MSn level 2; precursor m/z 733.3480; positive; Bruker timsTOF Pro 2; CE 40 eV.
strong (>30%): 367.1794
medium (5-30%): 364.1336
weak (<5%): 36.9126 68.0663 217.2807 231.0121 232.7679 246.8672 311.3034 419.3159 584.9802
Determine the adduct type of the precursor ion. [2M+H]+
What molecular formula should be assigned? C20H22N4O3
What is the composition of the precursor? C40H45N8O6+
Rings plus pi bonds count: 12
